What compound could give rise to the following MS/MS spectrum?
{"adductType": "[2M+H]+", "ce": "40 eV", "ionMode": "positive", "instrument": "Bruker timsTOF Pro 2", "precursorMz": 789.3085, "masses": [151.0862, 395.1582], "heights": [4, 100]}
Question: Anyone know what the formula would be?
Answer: C20H21F3N2O3
Question: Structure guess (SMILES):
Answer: Cc1ccncc1CC(=O)NC1(c2cccc(OC(F)(F)F)c2)CCOCC1
Question: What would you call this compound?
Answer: 2-(4-methylpyridin-3-yl)-N-{4-[3-(trifluoromethoxy)phenyl]oxan-4-yl}acetamide
